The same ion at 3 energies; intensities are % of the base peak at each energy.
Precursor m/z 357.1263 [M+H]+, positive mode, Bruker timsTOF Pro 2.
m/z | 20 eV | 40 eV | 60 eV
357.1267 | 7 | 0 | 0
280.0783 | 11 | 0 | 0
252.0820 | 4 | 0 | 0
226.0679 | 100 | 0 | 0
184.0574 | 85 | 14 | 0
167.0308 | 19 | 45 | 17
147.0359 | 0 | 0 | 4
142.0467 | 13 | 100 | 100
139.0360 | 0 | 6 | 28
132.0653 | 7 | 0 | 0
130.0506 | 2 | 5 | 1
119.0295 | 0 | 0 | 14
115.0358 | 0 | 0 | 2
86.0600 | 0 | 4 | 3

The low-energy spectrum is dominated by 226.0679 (C11H10F2NO2+), the high-energy spectrum by 142.0467 (C7H6F2N+).
fragments	280.0783 C14H12F2NO3+, 226.0679 C11H10F2NO2+, 184.0574 C9H8F2NO+, 167.0308 C9H5F2O+, 142.0467 C7H6F2N+, 139.0360 C8H5F2+, 119.0295 C8H4F+
formula	C16H18F2N2O5
smiles	CC(=O)NC(CC(=O)N1CCOCC1C(=O)O)c1c(F)cccc1F
name	4-[3-(2,6-difluorophenyl)-3-acetamidopropanoyl]morpholine-3-carboxylic acid
